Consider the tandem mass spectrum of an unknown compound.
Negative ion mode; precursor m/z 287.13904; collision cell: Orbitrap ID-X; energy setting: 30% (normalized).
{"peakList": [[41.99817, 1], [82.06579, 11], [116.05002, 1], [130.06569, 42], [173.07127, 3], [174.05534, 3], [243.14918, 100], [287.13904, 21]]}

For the [M-H]- case the neutral comes to 287.13904 + 1.0073 = 288.1463 Da.
12 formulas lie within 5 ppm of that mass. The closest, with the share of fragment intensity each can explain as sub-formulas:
C16H20N2O3 -3.7 ppm, 100%
C7H22FN6O3P -4.1 ppm, 100%
C8H22ClFN6O2 -4.7 ppm, 66%
Equal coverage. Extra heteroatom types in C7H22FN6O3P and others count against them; C16H20N2O3 stands (-3.7 ppm, RDBE 8).
Fragment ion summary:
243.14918 C15H19N2O-, loss of carbon dioxide (CO2)
130.06569 C9H8N-, loss of C7H11NO3
82.06579 C5H8N-, loss of C11H11NO3
Interpreted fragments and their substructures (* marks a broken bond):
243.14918 *C(CC(C)C)NC(=O)c1ccc2ccn(C)c2c1
130.06569 *c1ccc2ccn(C)c2c1
82.06579 *NC(*)CC(C)C
What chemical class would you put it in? Organic acids and derivatives > Carboxylic acids and derivatives
Spectrum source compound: CC(C)CC(NC(=O)c1ccc2ccn(C)c2c1)C(=O)O, C16H20N2O3.
